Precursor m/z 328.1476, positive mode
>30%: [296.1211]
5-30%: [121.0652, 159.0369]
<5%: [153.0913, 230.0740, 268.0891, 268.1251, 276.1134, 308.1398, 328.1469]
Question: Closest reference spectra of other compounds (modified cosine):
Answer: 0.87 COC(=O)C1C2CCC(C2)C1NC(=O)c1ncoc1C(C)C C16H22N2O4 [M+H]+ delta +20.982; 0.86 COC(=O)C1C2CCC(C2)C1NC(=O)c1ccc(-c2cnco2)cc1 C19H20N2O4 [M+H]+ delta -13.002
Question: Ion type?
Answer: [M+H]+
Question: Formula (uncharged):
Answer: C15H19F2N3O3
Question: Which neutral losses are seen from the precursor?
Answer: CH4O (methanol) to 296.1211
Question: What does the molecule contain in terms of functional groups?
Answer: ester, amide, methoxy, pyrazole
Question: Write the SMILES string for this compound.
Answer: COC(=O)C1C2CCC(C2)C1NC(=O)c1cnn(C)c1C(F)F
Question: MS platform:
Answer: Bruker timsTOF Pro 2
Question: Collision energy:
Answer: 20 eV
Question: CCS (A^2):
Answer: 171.4
